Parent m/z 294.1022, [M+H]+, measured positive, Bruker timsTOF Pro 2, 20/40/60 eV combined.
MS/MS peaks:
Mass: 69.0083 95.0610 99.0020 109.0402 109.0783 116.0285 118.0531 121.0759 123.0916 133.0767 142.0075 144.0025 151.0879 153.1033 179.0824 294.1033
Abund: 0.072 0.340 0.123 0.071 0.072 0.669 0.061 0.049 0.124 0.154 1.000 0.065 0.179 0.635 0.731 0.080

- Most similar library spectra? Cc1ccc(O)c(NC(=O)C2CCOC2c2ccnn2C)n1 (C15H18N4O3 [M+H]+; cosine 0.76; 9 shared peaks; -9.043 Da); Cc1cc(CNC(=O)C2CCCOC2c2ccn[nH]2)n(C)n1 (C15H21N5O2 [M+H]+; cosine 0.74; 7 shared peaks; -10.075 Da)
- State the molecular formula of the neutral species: C12H15N5O2S
- Key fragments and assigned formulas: 179.0824 C9H11N2O2+; 142.0075 C4H4N3OS+; 116.0285 C3H6N3S+
- Functional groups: amide, pyrazole
- Output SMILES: Cc1nnc(NC(=O)C2CCOC2c2cnn(C)c2)s1
